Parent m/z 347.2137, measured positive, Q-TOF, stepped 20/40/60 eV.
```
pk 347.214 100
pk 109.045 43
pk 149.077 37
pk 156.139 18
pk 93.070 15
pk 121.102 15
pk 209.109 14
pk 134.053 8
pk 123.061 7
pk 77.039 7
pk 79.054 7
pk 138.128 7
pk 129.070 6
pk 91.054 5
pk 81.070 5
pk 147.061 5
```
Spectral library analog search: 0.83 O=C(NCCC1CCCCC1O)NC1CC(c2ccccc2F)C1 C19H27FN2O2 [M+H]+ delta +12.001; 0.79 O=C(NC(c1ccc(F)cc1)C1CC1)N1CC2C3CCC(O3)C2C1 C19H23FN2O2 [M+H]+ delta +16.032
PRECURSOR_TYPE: [M+H]+
Formula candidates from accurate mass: C11H29F2N6O2P (+1.9 ppm), C20H27FN2O2 (+2.2 ppm), C18H32FO3P (-2.6 ppm), C20H30N2OS (-4.2 ppm); 29 CHNOPSFCl formulas within 10 ppm
What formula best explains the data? C20H27FN2O2
Which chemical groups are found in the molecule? urea; benzene ring; aryl fluoride
Which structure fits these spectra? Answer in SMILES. C1(NC(=O)NC2CC3(COC(C)(C)C3)C2)CC(c2cccc(F)c2)C1
